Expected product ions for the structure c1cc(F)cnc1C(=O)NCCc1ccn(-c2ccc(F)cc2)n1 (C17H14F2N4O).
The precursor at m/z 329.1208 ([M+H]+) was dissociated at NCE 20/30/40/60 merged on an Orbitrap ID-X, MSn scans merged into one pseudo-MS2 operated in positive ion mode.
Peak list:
5-30%: 54.034	57.013	75.023	83.029	109.045	113.040	122.040	123.035	136.056	148.056	311.110 | >30%: 189.082
